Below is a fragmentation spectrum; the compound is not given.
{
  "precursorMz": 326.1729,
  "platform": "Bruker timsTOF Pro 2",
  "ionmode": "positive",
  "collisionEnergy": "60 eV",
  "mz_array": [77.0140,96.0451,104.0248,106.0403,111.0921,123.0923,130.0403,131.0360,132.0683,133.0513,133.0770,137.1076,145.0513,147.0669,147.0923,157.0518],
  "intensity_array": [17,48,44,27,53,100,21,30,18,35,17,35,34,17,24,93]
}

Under [M+H]+, neutral M equals 326.1729 - 1.0073 = 325.1656 Da.
Note: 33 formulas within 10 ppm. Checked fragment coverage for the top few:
C16H19N7O +1.6 ppm, 100%
C13H20FN7O2 -1.9 ppm, 85%
C15H23N3O5 +5.7 ppm, 97%
C16H24FN3OS +9.9 ppm, 100%
Tie-break: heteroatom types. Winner C16H19N7O (+1.6 ppm, RDBE 11); runner-up C16H24FN3OS needs more element kinds.
Assigned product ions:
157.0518 C8H5N4+, loss of C8H15N3O
137.1076 C8H13N2+, loss of C8H7N5O
133.0513 C6H5N4+, loss of C10H15N3O
123.0923 C7H11N2+, loss of C9H9N5O
111.0921 C6H11N2+, loss of C10H9N5O
104.0248 C5H2N3+, loss of C11H18N4O
96.0451 C5H6NO+, loss of C11H14N6
Pieces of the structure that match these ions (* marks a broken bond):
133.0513 *C(*)Nc1cnc(C#N)cn1
123.0923 *C(*)c1c(C)nn(C)c1C
111.0921 *c1c(C)nn(C)c1C
104.0248 *c1cnc(C#N)cn1
Correct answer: Cc1nn(C)c(C)c1C1C(Nc2cnc(C#N)cn2)CC(=O)N1C with formula C16H19N7O
